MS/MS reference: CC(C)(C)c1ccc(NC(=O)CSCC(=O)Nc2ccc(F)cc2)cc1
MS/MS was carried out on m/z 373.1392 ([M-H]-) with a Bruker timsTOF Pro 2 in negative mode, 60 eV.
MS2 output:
high [30-100%] | 110.042 [C6H5FN-], 148.113 [C10H14N-], 149.028
mid [5-30%] | 154.014 [C7H5FNS-], 162.002 [C8H4NOS-], 172.077 [C11H10NO-], 186.093, 187.100
